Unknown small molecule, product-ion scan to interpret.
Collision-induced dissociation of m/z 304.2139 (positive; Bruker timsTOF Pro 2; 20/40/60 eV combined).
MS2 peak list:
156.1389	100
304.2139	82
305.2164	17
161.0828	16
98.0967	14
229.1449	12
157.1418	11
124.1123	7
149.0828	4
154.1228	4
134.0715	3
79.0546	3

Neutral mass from [M+H]+: 304.2139 - 1.0073 = 303.2066 Da.
We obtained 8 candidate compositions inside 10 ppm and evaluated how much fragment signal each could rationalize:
C16H25N5O +2.4 ppm, 85%
C14H30N3O2P -3.1 ppm, 83%
C15H30ClN3O -3.7 ppm, 82%
Chosen: C16H25N5O. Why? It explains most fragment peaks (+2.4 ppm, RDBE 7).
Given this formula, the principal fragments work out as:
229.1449 C13H17N4+, loss of C3H9NO
161.0828 C8H9N4+, loss of C8H17NO
156.1389 C9H18NO+, loss of C7H8N4
154.1228 C9H16NO+, loss of C7H10N4
149.0828 C7H9N4+, loss of C9H17NO
124.1123 C8H14N+, loss of C8H12N4O
98.0967 C6H12N+, loss of C10H14N4O
Cleavage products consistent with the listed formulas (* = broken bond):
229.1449 *CCC(CC*)CNc1nnc(C)c(C)c1C#N
161.0828 *CNc1nnc(C)c(C)c1C#N
156.1389 *CC1CCN(CCOC)CC1
154.1228 *CC1CCN(CCOC)CC1
Conclusion: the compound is COCCN1CCC(CNc2nnc(C)c(C)c2C#N)CC1, formula C16H25N5O.
